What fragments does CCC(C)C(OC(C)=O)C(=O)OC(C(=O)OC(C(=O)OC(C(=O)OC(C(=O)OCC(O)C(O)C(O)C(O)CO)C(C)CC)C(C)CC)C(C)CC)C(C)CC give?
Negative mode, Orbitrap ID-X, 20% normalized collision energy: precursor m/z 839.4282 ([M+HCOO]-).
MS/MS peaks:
131.0710/16 C6H11O3-
173.0816/10 C8H13O4-
245.1384/3 C12H21O5-
287.1484/47 C14H23O6-
401.2160/100 C20H33O8-
515.2843/63 C26H43O10-
629.3521/7 C32H53O12-
